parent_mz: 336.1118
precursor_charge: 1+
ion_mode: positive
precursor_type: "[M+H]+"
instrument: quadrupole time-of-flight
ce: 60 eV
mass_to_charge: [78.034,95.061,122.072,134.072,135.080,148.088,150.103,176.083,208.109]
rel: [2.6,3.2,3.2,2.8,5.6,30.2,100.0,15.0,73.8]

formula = C16H18ClN3O3
fragments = 176.083 C9H10N3O+, 150.103 C8H12N3+, 148.088 C8H10N3+, 122.072 C6H8N3+
rdbe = 9
smiles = C1C(C(=O)OC)CCc2nnc(C(C)Oc3cccc(Cl)c3)n21
